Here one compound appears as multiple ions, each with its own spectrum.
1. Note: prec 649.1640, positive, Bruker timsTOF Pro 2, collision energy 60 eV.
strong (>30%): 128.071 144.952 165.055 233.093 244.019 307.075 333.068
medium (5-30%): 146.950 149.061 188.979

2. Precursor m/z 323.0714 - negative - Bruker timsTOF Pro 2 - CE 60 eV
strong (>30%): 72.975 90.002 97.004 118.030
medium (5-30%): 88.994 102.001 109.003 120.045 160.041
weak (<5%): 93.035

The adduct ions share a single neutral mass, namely 324.0784 from 649.1640 as [2M+H]+; 324.0787 from 323.0714 as [M-H]-.
{"formula": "C14H16N2O5S", "fragments": "from the [M-H]- precursor, 120.045 C7H6NO-; 118.030 C7H4NO-; 97.004 C3HN2O2-; 90.002 C2H4NOS-; 72.975 C2HOS-", "smiles": "COc1ccc(CNC(=O)CN2CSCC2=O)cc1C(=O)O"}
